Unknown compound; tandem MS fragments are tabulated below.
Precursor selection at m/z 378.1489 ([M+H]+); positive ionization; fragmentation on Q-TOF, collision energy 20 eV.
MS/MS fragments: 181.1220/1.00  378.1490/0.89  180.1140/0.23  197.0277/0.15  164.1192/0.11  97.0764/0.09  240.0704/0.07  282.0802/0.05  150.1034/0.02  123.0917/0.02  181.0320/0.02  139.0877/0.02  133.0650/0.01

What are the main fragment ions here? 282.0802 C13H16NO4S+; 240.0704 C11H14NO3S+; 197.0277 C9H9O3S+; 180.1140 C9H14N3O+; 164.1192 C9H14N3+; 97.0764 C5H9N2+
Formula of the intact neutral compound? C18H23N3O4S
How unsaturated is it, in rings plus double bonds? 9
Which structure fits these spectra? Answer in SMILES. N1(S(=O)(=O)c2ccc3c(c2)CC(C)O3)CCOC(c2cnn(CC)c2)C1
What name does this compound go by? 2-(1-ethyl-1H-pyrazol-4-yl)-4-[(2-methyl-2,3-dihydro-1-benzofuran-5-yl)sulfonyl]morpholine
